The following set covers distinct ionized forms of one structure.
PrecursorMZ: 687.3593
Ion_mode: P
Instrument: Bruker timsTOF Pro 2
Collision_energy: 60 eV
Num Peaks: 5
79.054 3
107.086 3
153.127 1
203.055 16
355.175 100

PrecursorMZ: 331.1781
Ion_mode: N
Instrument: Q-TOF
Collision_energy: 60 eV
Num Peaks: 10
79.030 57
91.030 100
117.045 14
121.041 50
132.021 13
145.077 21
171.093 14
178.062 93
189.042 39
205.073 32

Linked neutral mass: 332.1850 from 687.3593 as [2M+Na]+, 332.1854 from 331.1781 as [M-H]-
FORMULA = C17H24N4O3
FRAGMENTS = from the [M-H]- precursor, 205.073 C9H9N4O2-; 189.042 C8H5N4O2-; 178.062 C8H8N3O2-; 121.041 C6H5N2O-; 91.030 C5H3N2-
SMILES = CCOC1CC(Nc2c(C#N)c(=O)n(C)c(=O)n2C)C12CCCC2
